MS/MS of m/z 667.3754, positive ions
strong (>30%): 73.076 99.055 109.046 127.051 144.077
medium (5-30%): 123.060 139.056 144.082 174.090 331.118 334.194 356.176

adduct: [2M+H]+
formula: C18H24FN3O2
fragments: 174.090 C11H12NO+, 144.077 C5H10N3O2+, 123.060 C8H8F+, 99.055 C4H7N2O+, 73.076 C3H9N2+
groups: lactam, urea, benzene ring, piperazine, aryl fluoride
smiles: O=C1CN(C(=O)NCC2(c3ccc(F)cc3)CCCCC2)CCN1
name: N-{[1-(4-fluorophenyl)cyclohexyl]methyl}-3-oxopiperazine-1-carboxamide
instrument: Bruker timsTOF Pro 2
collision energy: 60 eV
ccs: 253.1
